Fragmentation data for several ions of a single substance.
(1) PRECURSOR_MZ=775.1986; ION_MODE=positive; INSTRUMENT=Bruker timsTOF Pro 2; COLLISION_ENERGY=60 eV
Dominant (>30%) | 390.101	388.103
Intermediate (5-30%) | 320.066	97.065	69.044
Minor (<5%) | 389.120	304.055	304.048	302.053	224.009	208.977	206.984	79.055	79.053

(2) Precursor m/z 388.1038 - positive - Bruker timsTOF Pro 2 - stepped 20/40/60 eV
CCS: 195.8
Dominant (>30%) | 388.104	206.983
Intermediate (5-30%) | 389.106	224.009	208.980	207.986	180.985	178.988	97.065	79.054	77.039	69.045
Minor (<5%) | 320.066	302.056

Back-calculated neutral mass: 387.0957 from 775.1986 as [2M+H]+, 387.0965 from 388.1038 as [M+H]+.
Formula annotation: C17H17ClF3N3O2. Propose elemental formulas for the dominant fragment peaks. from the [2M+H]+ precursor, 388.103 C17H18ClF3N3O2+, 320.066 C14H14ClF3NO2+, 97.065 C6H9O+, 69.044 C3H5N2+. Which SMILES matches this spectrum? n1ccn(CC2CC(O)C(NC(=O)c3cc(Cl)cc(C(F)(F)F)c3)C2)c1.
